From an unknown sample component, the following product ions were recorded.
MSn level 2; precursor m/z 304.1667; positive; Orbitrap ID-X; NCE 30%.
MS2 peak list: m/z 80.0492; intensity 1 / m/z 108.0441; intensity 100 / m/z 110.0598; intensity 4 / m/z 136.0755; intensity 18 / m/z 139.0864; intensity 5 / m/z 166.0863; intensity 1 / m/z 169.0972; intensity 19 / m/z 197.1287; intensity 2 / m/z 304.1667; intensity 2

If [M+H]+ is correct, the neutral compound is 304.1667 - 1.0073 = 303.1594 Da.
Neutral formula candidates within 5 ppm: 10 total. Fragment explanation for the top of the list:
C13H22FN3O4 0.0 ppm, 100%
C9H21N9OS +1.5 ppm, 100%
C14H26NO4P -1.7 ppm, 83%
C15H26ClNO3 -2.3 ppm, 3%
C16H21N3O3 +3.7 ppm, 100%
Rather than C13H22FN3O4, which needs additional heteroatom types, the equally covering C16H21N3O3 is selected (+3.7 ppm, RDBE 8).
Subformula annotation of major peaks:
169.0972 C8H13N2O2+, loss of C8H9NO
139.0864 C7H11N2O+, loss of C9H11NO2
136.0755 C8H10NO+, loss of C8H12N2O2
110.0598 C6H8NO+, loss of C10H14N2O2
108.0441 C6H6NO+, loss of C10H16N2O2
Likely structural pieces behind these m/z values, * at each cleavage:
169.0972 *N(C)C(=O)Cc1c(C)noc1C
139.0864 *Oc1ncccc1CN(*)C
136.0755 *Cc1cccnc1OCC
110.0598 *Cc1c(C)noc1C
Record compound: 2-(3,5-DIMETHYL-1,2-OXAZOL-4-YL)-N-[(2-ETHOXYPYRIDIN-3-YL)METHYL]-N-METHYLACETAMIDE [C16H21N3O3] CCOc1ncccc1CN(C)C(=O)Cc1c(C)noc1C
